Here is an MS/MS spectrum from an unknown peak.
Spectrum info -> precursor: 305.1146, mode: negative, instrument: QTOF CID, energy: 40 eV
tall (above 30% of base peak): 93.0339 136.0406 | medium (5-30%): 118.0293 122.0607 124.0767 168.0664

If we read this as [M-H]-, the neutral should be 305.1146 + 1.0073 = 306.1219 Da.
Mass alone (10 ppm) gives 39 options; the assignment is C15H18N2O5, error +1.0 ppm, RDBE 8.
Fragments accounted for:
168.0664 C8H10NO3-, loss of C7H7NO2
136.0406 C7H6NO2-, loss of C8H11NO3
124.0767 C7H10NO-, loss of C8H7NO4
122.0607 C7H8NO-, loss of C8H9NO4
118.0293 C7H4NO-, loss of C8H13NO4
93.0339 C6H5O-, loss of C9H12N2O4
The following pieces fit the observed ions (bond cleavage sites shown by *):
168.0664 *CCC(=O)N1CCCC1C(=O)O
136.0406 *Oc1ccc(C(N)=O)cc1
124.0767 *CCC(=O)N1CCCC1*
122.0607 *c1ccc(C(N)=O)cc1
Name: (2R)-1-[3-(4-carbamoylphenoxy)propanoyl]pyrrolidine-2-carboxylic acid; Formula: C15H18N2O5; SMILES: NC(=O)c1ccc(OCCC(=O)N2CCCC2C(=O)O)cc1
